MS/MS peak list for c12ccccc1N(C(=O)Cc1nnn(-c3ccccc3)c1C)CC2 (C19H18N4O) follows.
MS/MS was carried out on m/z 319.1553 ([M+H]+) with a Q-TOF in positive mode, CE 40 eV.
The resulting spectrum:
91.055 64 C7H7+
118.066 263 C8H8N+
120.081 87 C8H10N+
128.050 999 C9H6N+
143.074 87 C10H9N+
144.081 783 C10H10N+
146.061 399 C9H8NO+
172.077 94
Ion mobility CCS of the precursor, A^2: 179.5
